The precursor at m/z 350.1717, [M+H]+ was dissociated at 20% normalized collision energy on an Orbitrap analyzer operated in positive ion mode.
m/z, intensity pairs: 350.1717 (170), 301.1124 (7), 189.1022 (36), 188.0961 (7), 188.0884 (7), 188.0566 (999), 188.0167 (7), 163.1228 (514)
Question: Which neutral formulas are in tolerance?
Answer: C16H29FNO2PS (+1.0 ppm), C18H19N7O (-2.0 ppm), C12H24ClF4N5 (-3.5 ppm); 26 CHNOPSFCl formulas within 5 ppm
Question: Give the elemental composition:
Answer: C18H19N7O
Question: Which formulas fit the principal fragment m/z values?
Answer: 189.1022 C11H13N2O+, 188.0566 C8H6N5O+, 163.1228 C10H15N2+
Question: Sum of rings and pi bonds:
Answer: 13
Question: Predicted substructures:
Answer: urea; pyridine; piperidine
Question: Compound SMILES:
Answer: c1(C2CCN(C(=O)Nc3ccc(-n4nccn4)nc3)CC2)cccnc1
